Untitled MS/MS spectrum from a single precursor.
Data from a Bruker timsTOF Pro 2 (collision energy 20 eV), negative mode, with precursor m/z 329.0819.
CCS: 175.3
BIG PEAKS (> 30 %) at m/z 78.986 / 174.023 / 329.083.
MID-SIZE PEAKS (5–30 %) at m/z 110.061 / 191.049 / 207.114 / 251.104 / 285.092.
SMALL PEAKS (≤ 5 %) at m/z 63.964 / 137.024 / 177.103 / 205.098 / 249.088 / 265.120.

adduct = [M-H]-
precursor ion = C13H17N2O6S-
fragments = 174.023 C6H8NO3S-, 110.061 C6H8NO-, 78.986 CH3O2S-
formula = C13H18N2O6S
smiles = Cc1oc(CNC(=O)C2CCCN2S(C)(=O)=O)cc1C(=O)O
